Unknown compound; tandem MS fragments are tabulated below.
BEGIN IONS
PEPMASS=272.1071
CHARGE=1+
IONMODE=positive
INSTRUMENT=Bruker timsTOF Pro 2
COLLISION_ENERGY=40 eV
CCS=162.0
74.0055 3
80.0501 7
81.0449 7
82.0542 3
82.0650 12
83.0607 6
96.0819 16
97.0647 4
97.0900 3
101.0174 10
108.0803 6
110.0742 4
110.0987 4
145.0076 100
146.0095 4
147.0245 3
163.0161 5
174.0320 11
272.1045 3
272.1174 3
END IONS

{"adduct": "[M+H]+", "formula": "C11H17N3O3S", "smiles": "Cn1cnc(S(=O)(=O)N2CCC3(CCOC3)C2)c1", "name": "7-[(1-methyl-1H-imidazol-4-yl)sulfonyl]-2-oxa-7-azaspiro[4.4]nonane"}
